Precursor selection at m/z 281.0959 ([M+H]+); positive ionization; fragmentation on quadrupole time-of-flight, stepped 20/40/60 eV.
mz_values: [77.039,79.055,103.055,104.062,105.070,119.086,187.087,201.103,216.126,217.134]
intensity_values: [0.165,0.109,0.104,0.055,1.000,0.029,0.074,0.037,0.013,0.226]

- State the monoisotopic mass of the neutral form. 280.0882
- What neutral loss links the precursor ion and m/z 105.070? C5H8N2O3S
- Give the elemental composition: C13H16N2O3S
- Rings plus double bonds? 7
- Functional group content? benzene ring
- Can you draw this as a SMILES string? c1cccc(CS(=O)(=O)Cc2nnc(CC)o2)c1C
- Chemical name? 2-ethyl-5-{[(2-methylphenyl)methanesulfonyl]methyl}-1,3,4-oxadiazole
